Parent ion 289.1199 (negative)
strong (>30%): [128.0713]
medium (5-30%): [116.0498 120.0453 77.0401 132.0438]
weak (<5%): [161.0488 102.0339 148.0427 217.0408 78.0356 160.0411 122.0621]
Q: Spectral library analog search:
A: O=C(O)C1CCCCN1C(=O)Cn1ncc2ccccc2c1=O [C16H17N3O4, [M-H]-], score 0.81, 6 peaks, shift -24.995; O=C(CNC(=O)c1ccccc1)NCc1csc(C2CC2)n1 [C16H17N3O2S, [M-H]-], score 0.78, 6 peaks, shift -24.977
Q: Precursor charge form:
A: [M-H]-
Q: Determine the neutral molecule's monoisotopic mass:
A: 290.1267
Q: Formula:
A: C15H18N2O4
Q: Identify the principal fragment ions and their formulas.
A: 161.0488 C9H7NO2-; 128.0713 C6H10NO2-; 120.0453 C7H6NO-; 116.0498 C8H6N-; 77.0401 C6H5-
Q: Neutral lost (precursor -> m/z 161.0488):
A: C6H10NO2
Q: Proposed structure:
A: O=C(NCC(=O)N1CCC(C(=O)O)CC1)c1ccccc1
Q: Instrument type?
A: Bruker timsTOF Pro 2
Q: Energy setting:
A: 60 eV
Q: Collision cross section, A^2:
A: 167.3
